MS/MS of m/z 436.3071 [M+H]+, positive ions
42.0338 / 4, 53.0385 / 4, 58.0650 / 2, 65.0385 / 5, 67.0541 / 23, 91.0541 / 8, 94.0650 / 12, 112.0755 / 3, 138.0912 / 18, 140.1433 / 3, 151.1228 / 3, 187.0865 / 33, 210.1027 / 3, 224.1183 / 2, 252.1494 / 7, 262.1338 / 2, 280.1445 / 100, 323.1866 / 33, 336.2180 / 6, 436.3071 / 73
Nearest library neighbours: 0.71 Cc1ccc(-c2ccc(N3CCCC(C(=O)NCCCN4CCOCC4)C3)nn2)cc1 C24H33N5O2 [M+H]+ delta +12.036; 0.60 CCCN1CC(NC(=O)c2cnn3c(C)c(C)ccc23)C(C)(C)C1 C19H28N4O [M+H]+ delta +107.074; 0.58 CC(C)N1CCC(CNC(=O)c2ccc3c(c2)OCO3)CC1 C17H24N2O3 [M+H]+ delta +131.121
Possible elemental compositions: C26H37N5O (0.0 ppm), C18H38F5N5O (+0.4 ppm), C25H41NO5 (+3.1 ppm), C24H42N3O2P (-3.8 ppm); 14 CHNOPSFCl formulas within 5 ppm
Formula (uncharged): C26H37N5O
Give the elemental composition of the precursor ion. C26H38N5O+
Write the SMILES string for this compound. Cc1ccc(-c2ccc(N3CCCC(C(=O)NCCN(C)C4CCCCC4)C3)nn2)cc1
Instrument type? Orbitrap ID-X, MSn scans merged into one pseudo-MS2
CE: merged NCE 20/40/45/60
